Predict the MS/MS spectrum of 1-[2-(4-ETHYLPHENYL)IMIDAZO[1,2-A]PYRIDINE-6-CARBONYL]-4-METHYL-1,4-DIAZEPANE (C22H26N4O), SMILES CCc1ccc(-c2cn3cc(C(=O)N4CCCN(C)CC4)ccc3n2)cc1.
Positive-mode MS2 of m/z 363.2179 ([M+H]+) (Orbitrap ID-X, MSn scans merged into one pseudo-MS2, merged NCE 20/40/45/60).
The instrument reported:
363.218:100[C22H27N4O+] 249.102:84[C16H13N2O+] 251.118:74[C16H15N2O+] 206.084:60[C14H10N2+] 223.123:40[C15H15N2+] 192.068:30[C13H8N2+] 221.107:24[C15H13N2+] 205.076:22[C14H9N2+] 208.100:20[C14H12N2+] 207.092:11[C14H11N2+] 193.076:10[C13H9N2+] 178.065:8[C13H8N+] 194.084:6[C13H10N2+] 177.102:6 179.073:6 306.160:4[C19H20N3O+]
